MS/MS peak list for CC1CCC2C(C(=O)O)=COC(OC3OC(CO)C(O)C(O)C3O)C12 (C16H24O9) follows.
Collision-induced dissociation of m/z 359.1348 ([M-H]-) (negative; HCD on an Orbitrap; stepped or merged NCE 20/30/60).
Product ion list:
ms2 = [(197.0813,1.00,"C10H13O4-"),(153.0917,0.69,"C9H13O2-"),(59.0135,0.52,"C2H3O2-"),(135.0812,0.50,"C9H11O-"),(359.1335,0.32,"C16H23O9-"),(109.0656,0.23,"C7H9O-"),(71.0135,0.17,"C3H3O2-"),(89.0241,0.12,"C3H5O3-"),(41.0030,0.09,"C2HO-"),(43.0186,0.08,"C2H3O-"),(101.0241,0.06,"C4H5O3-"),(87.0085,0.06,"C3H3O3-"),(85.0292,0.05,"C4H5O2-"),(113.0240,0.05,"C5H5O3-")]
